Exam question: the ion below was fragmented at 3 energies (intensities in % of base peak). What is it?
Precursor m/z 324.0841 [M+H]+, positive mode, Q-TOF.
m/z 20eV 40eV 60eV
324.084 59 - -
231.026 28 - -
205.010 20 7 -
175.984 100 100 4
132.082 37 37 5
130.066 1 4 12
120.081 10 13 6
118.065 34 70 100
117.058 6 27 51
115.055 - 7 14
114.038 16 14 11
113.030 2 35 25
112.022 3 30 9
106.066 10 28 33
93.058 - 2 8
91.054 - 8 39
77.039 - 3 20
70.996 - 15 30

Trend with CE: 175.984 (C5H6NO2S2+) dominant early, 118.065 (C8H8N+) dominant late.
- Note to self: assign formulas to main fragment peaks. 231.026 C8H11N2O2S2+, 175.984 C5H6NO2S2+, 132.082 C9H10N+, 130.066 C9H8N+, 120.081 C8H10N+, 118.065 C8H8N+, 117.058 C8H7N+, 115.055 C9H7+
- Elemental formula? C14H17N3O2S2
- Compound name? 1-[(2,4-dimethyl-1,3-thiazol-5-yl)sulfonyl]-N-phenylazetidin-3-amine
- SMILES: Cc1nc(C)c(S(=O)(=O)N2CC(Nc3ccccc3)C2)s1
